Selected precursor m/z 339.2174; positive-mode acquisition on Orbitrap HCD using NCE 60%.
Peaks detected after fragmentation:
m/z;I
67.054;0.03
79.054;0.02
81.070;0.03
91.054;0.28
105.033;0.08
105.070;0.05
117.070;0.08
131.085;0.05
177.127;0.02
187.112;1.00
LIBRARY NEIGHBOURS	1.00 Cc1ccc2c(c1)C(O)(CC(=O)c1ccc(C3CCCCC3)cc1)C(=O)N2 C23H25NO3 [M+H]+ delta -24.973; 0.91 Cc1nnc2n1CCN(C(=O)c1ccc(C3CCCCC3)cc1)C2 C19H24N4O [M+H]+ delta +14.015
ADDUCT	[M+H]+
FORMULA	C20H26N4O
PRECURSOR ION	C20H27N4O+
FRAGMENTS	187.112 C13H15O+; 117.070 C9H9+; 105.070 C8H9+; 105.033 C7H5O+; 91.054 C7H7+
DIAGNOSTIC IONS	105.033 = benzoyl, 91.054 = benzyl/tropylium
RDBE	10
SMILES	c1cnnn1C1CCCN(C(=O)c2ccc(C3CCCCC3)cc2)C1
